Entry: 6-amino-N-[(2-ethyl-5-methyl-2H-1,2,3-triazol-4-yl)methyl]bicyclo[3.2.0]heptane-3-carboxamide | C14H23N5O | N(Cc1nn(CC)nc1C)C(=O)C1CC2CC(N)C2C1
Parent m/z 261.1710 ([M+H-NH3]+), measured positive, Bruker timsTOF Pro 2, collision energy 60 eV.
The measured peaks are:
MAJOR, >30% | 77.039 [C6H5+] 96.056 [C4H6N3+] 91.054 [C7H7+] 124.087 [C6H10N3+]
